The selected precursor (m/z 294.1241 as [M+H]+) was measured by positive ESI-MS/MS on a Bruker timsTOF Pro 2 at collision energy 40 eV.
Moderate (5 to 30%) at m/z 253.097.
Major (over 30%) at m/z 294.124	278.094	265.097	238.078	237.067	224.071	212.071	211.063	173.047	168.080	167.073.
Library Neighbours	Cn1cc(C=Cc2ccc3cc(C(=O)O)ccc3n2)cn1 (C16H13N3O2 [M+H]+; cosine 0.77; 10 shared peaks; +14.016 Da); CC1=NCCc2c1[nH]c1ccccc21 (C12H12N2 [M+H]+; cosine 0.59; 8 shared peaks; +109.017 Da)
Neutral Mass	293.1164
Formula	C17H15N3O2
Rdbe	12
Smiles	Cc1nn(C)cc1C=Cc1ccc2cc(C(=O)O)ccc2n1
